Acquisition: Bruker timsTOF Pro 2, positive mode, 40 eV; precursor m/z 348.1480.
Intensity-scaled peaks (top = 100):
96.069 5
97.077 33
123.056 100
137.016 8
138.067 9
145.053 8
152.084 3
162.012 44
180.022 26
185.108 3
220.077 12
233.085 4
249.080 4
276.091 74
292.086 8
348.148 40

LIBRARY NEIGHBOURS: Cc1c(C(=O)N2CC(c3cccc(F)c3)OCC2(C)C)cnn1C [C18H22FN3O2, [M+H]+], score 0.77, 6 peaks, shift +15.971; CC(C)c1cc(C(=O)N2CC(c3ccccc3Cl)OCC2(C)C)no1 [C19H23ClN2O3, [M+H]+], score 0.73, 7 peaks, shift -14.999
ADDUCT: [M+H]+
FORMULA: C18H22ClN3O2
FRAGMENTS: 276.091 C14H15ClN3O+, 162.012 C9H5ClN+, 123.056 C6H7N2O+
RDBE: 9
SMILES: c1cccc(C2CN(C(=O)c3cc(C)nn3C)C(C)(C)CO2)c1Cl
